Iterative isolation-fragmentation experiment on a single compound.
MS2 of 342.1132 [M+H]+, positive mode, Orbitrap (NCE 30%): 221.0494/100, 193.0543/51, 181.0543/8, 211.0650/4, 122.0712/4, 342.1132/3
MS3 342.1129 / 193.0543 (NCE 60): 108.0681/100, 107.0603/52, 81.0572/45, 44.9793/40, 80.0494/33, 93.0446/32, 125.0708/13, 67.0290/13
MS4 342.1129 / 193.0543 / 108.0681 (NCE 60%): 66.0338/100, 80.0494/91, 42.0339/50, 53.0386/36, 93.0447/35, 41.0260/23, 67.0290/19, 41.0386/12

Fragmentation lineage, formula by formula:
C15H16N7OS+, minus C7H7N3O gives C8H9N4S+
Composition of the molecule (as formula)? C15H15N7OS
Structural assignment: Cc1cc(C)n2nc(SCC(=O)NN=Cc3cccnc3)nc2n1
